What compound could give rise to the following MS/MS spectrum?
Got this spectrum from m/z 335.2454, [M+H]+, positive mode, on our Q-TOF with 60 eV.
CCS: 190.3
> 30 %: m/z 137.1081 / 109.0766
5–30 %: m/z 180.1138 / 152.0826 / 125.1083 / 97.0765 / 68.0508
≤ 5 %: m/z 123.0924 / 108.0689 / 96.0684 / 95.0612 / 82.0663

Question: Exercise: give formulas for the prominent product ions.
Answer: 180.1138 C9H14N3O+; 137.1081 C8H13N2+; 125.1083 C7H13N2+; 109.0766 C6H9N2+; 97.0765 C5H9N2+
Question: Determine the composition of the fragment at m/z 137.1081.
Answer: C8H13N2+
Question: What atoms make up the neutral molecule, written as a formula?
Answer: C18H30N4O2
Question: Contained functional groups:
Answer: urea; pyrazole
Question: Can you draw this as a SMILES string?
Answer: CCOC1CC(NC(=O)NCc2c(C)nn(CC)c2C)C12CCC2
